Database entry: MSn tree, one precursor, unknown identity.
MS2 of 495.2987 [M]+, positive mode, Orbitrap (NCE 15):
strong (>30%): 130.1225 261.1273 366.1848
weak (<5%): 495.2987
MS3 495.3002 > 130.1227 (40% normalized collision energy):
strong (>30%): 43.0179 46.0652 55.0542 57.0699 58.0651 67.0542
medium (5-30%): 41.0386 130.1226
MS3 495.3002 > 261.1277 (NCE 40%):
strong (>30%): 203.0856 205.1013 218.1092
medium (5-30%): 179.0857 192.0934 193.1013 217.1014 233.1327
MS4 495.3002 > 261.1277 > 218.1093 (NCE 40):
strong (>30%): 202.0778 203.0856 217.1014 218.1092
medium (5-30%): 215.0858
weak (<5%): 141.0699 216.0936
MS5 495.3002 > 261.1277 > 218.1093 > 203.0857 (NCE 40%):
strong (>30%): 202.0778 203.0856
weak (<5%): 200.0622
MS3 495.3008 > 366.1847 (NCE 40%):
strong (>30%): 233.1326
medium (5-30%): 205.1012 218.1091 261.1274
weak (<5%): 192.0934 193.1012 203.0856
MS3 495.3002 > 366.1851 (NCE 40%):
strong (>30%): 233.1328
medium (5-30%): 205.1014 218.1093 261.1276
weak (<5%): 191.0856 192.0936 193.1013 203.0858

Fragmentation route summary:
C33H39N2O2+ -(C26H23NO)-> C7H16NO+
C33H39N2O2+ -(C14H22N2O)-> C19H17O+ -(C2H3O)-> C17H14+ -(CH3)-> C16H11+
C33H39N2O2+ -(C7H15NO)-> C26H24NO+
C33H39N2O2+ -(C7H15NO)-> C26H24NO+
FORMULA	C33H39N2O2+
SMILES	Cc1ccc(-c2ccc3c(c2)C=C(C(=O)Nc2ccc(C[N+](C)(C)C4CCOCC4)cc2)CCC3)cc1
